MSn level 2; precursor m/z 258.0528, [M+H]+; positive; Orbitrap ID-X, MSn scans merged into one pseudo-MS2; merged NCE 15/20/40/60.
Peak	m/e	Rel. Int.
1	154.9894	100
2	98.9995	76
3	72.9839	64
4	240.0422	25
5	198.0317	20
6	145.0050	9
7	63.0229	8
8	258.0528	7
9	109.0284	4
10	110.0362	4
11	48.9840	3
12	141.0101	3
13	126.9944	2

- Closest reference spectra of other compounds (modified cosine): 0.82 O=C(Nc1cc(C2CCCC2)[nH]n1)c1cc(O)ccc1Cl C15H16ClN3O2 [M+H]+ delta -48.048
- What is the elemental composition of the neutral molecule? C11H12ClNO4
- Inferred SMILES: CN(CCC(=O)O)C(=O)c1cc(O)ccc1Cl
